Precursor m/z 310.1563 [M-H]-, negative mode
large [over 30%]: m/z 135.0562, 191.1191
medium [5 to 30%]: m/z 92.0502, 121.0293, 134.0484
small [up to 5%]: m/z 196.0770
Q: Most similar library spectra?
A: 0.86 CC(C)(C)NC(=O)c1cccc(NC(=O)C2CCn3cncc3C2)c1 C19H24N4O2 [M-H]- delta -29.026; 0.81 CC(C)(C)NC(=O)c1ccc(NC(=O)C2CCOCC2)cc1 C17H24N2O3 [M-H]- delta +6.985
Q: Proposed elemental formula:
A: C18H21N3O2
Q: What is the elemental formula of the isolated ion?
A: C18H20N3O2-
Q: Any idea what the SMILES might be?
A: CC(C)(C)N(NC(=O)Nc1ccccc1)C(=O)c1ccccc1
Q: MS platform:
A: Orbitrap ID-X
Q: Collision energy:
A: NCE 30
